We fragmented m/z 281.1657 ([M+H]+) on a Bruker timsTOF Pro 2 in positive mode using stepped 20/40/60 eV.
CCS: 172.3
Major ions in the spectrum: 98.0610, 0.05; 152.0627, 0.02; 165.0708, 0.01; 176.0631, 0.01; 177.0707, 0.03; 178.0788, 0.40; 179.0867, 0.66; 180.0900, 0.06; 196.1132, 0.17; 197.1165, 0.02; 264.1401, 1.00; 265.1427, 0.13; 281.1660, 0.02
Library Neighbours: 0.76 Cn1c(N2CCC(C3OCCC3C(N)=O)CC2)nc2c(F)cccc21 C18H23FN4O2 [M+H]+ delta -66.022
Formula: C18H20N2O
Neutral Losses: H3N (ammonia) to 264.1401
Groups: amide; primary amine; benzene ring
Smiles: NCCCC(=O)N1Cc2ccccc2-c2ccccc2C1
Name: 4-amino-1-{9-azatricyclo[9.4.0.0,2,7]pentadeca-1(15),2,4,6,11,13-hexaen-9-yl}butan-1-one
